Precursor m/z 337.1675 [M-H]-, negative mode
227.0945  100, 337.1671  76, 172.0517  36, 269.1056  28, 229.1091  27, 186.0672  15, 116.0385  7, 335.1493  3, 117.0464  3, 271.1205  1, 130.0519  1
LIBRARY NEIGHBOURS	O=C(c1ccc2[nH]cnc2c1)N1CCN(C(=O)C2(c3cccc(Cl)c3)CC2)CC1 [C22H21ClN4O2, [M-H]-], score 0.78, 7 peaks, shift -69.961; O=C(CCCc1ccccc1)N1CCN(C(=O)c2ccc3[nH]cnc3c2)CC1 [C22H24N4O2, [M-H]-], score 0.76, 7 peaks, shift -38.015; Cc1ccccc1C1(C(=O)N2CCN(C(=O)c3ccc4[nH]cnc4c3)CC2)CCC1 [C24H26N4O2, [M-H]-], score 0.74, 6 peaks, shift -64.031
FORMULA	C19H22N4O2
FRAGMENTS	269.1056 C14H13N4O2-, 229.1091 C12H13N4O-, 227.0945 C12H11N4O-, 186.0672 C10H8N3O-, 172.0517 C9H6N3O-
RDBE	11
NAME	1-[4-(1H-1,3-benzodiazole-5-carbonyl)piperazin-1-yl]-2-(cyclopent-2-en-1-yl)ethan-1-one
SMILES	O=C(CC1C=CCC1)N1CCN(C(=O)c2ccc3[nH]cnc3c2)CC1
INSTRUMENT	Bruker timsTOF Pro 2
COLLISION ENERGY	40 eV
CCS	193.5
